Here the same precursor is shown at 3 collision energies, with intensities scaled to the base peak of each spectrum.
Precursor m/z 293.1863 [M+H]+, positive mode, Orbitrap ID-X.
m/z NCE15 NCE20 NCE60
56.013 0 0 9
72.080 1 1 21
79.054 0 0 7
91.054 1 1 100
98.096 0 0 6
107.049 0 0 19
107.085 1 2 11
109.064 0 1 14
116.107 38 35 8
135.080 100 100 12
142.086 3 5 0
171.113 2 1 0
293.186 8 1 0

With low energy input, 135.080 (C9H11O+) is the prominent product ion; with high energy input, 91.054 (C7H7+) is.
Q: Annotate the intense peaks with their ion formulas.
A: 135.080 C9H11O+, 116.107 C6H14NO+, 109.064 C7H9O+, 107.085 C8H11+, 107.049 C7H7O+, 91.054 C7H7+, 72.080 C4H10N+
Q: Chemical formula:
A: C16H24N2O3
Q: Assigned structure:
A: CCOc1ccccc1CNC(=O)N1CCCOC(C)C1
Q: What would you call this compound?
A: N-[(2-ethoxyphenyl)methyl]-2-methyl-1,4-oxazepane-4-carboxamide
